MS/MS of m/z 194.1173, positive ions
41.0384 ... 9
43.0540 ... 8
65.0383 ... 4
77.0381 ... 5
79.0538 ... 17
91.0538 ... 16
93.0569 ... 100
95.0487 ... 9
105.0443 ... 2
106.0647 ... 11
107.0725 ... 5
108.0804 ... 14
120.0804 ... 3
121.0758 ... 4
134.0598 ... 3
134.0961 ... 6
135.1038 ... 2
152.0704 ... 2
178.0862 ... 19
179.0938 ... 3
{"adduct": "[M+H]+", "candidate_formulas": "C11H15NO2 (-1.3 ppm), C6H16ClN5 (+3.1 ppm)", "formula": "C11H15NO2", "fragments": "178.0862 C10H12NO2+, 108.0804 C7H10N+, 106.0647 C7H8N+, 95.0487 C6H7O+, 93.0569 C6H7N+, 91.0538 C7H7+, 79.0538 C6H7+, 41.0384 C3H5+", "diagnostic_ions": "77.0381 = phenyl", "smiles": "CC(C)Nc1cccc(C(=O)O)c1C", "instrument": "Orbitrap ID-X", "collision_energy": "60% (normalized)"}
